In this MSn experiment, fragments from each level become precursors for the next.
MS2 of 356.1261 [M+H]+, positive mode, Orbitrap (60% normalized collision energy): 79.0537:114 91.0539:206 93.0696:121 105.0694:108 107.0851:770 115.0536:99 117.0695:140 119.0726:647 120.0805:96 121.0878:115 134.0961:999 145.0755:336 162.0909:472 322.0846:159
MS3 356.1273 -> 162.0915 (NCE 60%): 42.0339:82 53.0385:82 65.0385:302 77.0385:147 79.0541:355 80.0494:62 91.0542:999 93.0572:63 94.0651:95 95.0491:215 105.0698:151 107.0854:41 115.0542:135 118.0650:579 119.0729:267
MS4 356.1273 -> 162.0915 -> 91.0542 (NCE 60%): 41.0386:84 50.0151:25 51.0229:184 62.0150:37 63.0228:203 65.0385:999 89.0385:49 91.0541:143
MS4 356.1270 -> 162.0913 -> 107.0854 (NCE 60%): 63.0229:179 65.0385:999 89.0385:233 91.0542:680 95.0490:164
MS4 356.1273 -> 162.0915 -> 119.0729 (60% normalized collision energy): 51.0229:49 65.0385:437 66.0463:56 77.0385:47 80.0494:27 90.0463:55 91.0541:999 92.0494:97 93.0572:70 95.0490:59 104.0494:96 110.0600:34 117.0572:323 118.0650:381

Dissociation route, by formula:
C18H19ClN5O+ -(C8H7ClN4)-> C10H12NO+ -(C2HNO)-> C8H11+
C18H19ClN5O+ -(C8H7ClN4)-> C10H12NO+ -(C2H3O)-> C8H9N+
formula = C18H18ClN5O
smiles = Cc1nc(C(C)C)ccc1C(=O)Nc1ccn(-c2ncccc2Cl)n1
